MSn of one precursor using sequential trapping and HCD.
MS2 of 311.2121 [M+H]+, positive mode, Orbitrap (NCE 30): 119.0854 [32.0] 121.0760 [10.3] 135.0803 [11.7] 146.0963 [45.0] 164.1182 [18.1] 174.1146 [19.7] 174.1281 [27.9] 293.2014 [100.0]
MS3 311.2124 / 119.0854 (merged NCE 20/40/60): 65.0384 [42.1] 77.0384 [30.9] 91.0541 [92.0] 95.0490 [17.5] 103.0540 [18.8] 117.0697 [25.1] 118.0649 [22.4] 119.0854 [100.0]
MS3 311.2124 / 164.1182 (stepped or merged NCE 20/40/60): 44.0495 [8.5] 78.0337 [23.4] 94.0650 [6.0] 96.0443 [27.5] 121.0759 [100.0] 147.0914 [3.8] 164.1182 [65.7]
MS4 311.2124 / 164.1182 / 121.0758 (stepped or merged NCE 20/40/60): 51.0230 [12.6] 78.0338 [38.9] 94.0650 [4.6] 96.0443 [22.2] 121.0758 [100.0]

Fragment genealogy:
C20H27N2O+, minus C11H16N2O gives C9H11+
{"formula": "C20H26N2O", "name": "1-(4-METHYLPHENYL)-2-[4-(2-METHYLPHENYL)PIPERAZIN-1-YL]ETHAN-1-OL", "smiles": "Cc1ccc(C(O)CN2CCN(c3ccccc3C)CC2)cc1"}
